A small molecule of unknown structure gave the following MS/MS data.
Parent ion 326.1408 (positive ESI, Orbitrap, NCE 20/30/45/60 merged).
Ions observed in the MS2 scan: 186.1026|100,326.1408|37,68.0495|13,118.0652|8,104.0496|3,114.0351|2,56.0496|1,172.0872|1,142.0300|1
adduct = [M+H]+
formula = C17H16FN5O
smiles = Cn1c(CCNC(=O)c2ccc(F)cn2)nnc1-c1ccccc1
